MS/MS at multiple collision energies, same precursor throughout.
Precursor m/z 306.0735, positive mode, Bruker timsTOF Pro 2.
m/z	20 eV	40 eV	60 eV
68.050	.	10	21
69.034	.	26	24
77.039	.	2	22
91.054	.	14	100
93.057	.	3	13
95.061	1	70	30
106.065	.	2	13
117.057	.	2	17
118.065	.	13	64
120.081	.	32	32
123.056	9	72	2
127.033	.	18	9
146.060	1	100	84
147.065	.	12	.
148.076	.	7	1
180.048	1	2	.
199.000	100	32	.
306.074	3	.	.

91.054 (C7H7+) becomes the base peak at high energy, while 199.000 (C7H7N2OS2+) holds that role at low energy.
1. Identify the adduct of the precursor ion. [M+H]+
2. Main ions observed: 199.000 C7H7N2OS2+, 146.060 C9H8NO+, 127.033 C5H7N2S+, 120.081 C8H10N+, 118.065 C8H8N+, 117.057 C8H7N+, 106.065 C7H8N+, 93.057 C6H7N+
3. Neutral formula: C14H15N3OS2
4. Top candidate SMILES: CN(C(=O)CSc1nnc(C2CC2)s1)c1ccccc1
